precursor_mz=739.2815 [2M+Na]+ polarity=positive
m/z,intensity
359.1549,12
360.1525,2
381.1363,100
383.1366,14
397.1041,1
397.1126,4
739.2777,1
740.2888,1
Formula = C18H22N4O2S
Instrument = Bruker timsTOF Pro 2
Collision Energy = 20 eV
Ccs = 260.9
